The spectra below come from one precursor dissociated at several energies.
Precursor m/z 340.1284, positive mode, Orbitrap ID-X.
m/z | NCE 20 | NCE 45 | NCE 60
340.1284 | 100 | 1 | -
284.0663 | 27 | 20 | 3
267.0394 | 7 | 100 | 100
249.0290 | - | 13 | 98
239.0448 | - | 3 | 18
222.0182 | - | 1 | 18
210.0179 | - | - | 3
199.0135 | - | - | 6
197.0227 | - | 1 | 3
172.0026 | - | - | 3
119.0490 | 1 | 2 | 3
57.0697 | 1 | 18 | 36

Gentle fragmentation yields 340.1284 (C16H20F2N3OS+) as the main ion, while stronger fragmentation makes 267.0394 (C12H9F2N2OS+) the main ion.
Q: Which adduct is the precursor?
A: [M+H]+
Q: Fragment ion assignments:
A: 284.0663 C12H12F2N3OS+, 267.0394 C12H9F2N2OS+, 249.0290 C12H7F2N2S+, 239.0448 C11H9F2N2S+, 222.0182 C11H6F2NS+, 57.0697 C4H9+
Q: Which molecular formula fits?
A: C16H19F2N3OS
Q: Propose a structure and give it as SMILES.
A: CC(C)(C)NC(=O)C1CCN(c2nc3c(F)cc(F)cc3s2)C1
Q: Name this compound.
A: N-tert-butyl-1-(4,6-difluoro-1,3-benzothiazol-2-yl)pyrrolidine-3-carboxamide
